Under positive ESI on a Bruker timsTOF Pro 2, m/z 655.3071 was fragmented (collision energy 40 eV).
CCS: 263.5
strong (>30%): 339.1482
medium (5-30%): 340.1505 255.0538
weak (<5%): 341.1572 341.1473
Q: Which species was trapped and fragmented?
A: [2M+Na]+
Q: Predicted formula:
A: C18H21FN2O2
Q: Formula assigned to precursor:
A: C36H42F2N4NaO4+
Q: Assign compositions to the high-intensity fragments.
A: 339.1482 C18H21FN2NaO2+, 255.0538 C12H9FN2NaO2+
Q: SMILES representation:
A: Cc1cc(F)cc2c(=O)c(C(=O)N3CC(C)(C)C3(C)C)c[nH]c12
